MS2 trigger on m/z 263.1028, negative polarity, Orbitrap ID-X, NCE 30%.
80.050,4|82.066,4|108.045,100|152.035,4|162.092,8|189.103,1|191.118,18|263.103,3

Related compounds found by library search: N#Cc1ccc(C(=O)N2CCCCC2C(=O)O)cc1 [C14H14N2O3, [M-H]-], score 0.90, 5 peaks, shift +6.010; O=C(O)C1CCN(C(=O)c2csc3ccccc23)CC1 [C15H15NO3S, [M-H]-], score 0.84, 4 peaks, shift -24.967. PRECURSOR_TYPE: [M-H]-. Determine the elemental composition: C13H16N2O4. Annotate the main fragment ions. 191.118 C11H15N2O-, 108.045 C6H6NO-, 82.066 C5H8N-, 80.050 C5H6N-. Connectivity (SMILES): Cn1ccc(C(=O)N2CCCCC2C(=O)O)cc1=O.
